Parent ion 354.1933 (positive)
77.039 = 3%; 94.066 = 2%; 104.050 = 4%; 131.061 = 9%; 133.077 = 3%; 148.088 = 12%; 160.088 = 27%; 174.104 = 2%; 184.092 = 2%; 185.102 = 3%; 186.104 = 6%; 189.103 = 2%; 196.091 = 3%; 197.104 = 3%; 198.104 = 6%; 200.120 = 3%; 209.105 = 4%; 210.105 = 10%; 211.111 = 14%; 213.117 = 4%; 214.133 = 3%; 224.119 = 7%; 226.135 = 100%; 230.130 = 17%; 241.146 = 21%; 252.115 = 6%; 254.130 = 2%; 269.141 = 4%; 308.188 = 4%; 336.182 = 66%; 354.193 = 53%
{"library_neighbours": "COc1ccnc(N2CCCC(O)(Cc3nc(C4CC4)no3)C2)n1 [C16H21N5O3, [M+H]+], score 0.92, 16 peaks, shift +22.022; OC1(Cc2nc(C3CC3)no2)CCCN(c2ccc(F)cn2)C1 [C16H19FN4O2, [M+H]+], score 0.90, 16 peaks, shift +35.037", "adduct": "[M+H]+", "neutral_mass": "353.1852", "formula": "C19H23N5O2", "fragments": "336.182 C19H22N5O+, 241.146 C14H17N4+, 230.130 C13H16N3O+, 226.135 C14H16N3+, 160.088 C9H10N3+", "neutral_losses": "H2O (water) to 336.182", "groups": "alcohol; nitrile; pyridine; piperidine", "smiles": "Cc1cc(C)c(C#N)c(N2CCCC(O)(Cc3nc(C4CC4)no3)C2)n1", "instrument": "Bruker timsTOF Pro 2", "collision_energy": "20/40/60 eV combined", "ccs": "188.6"}
